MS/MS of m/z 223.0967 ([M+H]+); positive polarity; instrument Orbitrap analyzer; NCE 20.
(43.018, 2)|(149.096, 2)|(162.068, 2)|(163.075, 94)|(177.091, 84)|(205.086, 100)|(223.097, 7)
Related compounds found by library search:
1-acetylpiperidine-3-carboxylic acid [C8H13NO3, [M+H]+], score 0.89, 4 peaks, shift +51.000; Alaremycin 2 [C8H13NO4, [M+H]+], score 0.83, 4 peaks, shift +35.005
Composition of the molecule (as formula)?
C12H14O4
Key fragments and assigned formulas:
205.086 C12H13O3+; 177.091 C11H13O2+; 163.075 C10H11O2+
Assign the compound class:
Azaphilones
Groups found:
ketone, alcohol
Please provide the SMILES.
O=C1C(C)=C2C=C(C)OC=C2C(O)C1(C)O
Which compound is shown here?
(7R,8R)-7,8-dihydroxy-3,5,7-trimethyl-8H-isochromen-6-one
